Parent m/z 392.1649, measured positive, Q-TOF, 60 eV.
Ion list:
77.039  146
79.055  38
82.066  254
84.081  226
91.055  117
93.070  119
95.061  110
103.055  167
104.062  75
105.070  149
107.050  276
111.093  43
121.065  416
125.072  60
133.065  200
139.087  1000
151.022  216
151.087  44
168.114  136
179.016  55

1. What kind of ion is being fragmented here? [M+H]+
2. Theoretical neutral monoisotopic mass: 391.1566
3. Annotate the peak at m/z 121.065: C8H9O+
4. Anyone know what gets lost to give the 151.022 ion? C11H19N3O3
5. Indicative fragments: 84.081 = tetrahydropyridinium (piperidine type); 77.039 = phenyl
6. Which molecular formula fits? C19H25N3O4S
7. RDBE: 9
8. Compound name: 3-[4-(ethanesulfonyl)phenyl]-1-[3-(3-methyl-1,2,4-oxadiazol-5-yl)piperidin-1-yl]propan-1-one
9. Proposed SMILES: c1cc(CCC(=O)N2CCCC(c3nc(C)no3)C2)ccc1S(=O)(=O)CC
